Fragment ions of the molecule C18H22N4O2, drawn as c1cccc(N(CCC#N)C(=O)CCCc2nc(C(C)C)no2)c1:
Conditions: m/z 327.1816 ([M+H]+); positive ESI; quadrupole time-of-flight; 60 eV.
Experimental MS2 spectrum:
> 30 %	130.0657 [C9H8N+] / 120.0450 [C7H6NO+] / 119.0367 / 106.0652 [C7H8N+] / 104.0498 [C7H6N+] / 92.0496 [C6H6N+] / 77.0385 [C6H5+] / 69.0084 [C2HN2O+]
5–30 %	173.0711 [C10H9N2O+] / 146.0968 [C10H12N+] / 111.0555 [C5H7N2O+] / 94.0654 [C6H8N+]
Ion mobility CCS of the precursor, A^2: 174.7
